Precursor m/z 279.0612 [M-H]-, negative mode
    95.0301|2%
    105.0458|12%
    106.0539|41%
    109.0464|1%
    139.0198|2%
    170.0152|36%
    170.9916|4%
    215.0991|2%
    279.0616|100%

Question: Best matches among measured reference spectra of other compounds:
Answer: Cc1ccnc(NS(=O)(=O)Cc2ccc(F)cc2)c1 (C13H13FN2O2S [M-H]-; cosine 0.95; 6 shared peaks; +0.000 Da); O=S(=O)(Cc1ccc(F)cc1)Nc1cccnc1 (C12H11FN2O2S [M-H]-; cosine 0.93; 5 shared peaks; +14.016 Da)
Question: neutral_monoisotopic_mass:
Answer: 280.0682
Question: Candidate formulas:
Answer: C14H17O2PS (-0.8 ppm), C7H12F4N2O5 (+0.9 ppm), C13H13FN2O2S (+1.1 ppm); 43 CHNOPSFCl formulas within 10 ppm
Question: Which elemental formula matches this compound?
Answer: C13H13FN2O2S
Question: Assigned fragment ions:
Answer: 170.9916 C7H4FO2S-, 170.0152 C6H6N2O2S-, 106.0539 C6H6N2-, 105.0458 C6H5N2-
Question: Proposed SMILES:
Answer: Cc1cccnc1NS(=O)(=O)Cc1cccc(F)c1
Question: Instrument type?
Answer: Bruker timsTOF Pro 2
Question: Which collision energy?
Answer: stepped 20/40/60 eV
Question: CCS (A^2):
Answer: 160.3
